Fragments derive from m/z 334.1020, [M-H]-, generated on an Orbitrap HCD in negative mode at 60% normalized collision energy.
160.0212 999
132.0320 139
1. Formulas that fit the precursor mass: C19H17N3OS (+0.1 ppm), C11H19ClFN7S (-0.7 ppm), C16H15F2N3O3 (+3.4 ppm), C13H20Cl2FN5 (+3.9 ppm), C8H20ClF2N7OS (-4.1 ppm); 33 CHNOPSFCl formulas within 5 ppm
2. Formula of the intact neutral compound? C19H17N3OS
3. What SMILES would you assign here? O=c1[nH]c2ccccc2n1CCCSc1cccc2cccnc12
